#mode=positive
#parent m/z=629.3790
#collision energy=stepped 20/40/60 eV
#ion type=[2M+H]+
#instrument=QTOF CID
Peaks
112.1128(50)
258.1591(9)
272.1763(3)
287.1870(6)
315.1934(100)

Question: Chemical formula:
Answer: C16H22N6O
Question: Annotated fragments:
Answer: 315.1934 C16H23N6O+, 112.1128 C7H14N+
Question: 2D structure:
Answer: C1CC(C)CCN1CC(=O)Nc1cccc(-c2nnnn2C)c1
